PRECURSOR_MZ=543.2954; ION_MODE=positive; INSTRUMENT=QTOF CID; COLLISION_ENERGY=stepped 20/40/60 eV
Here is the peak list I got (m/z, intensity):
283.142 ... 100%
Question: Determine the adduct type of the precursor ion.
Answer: [2M+Na]+
Question: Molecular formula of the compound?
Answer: C15H20N2O2
Question: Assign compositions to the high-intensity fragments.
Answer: 283.142 C15H20N2NaO2+
